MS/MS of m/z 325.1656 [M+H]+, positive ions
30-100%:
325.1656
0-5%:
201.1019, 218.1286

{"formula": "C18H20N4O2", "smiles": "O=C(Cn1cccc1)NCC1CCCN1c1nc2ccccc2o1", "instrument": "Orbitrap ID-X", "collision_energy": "NCE 20"}
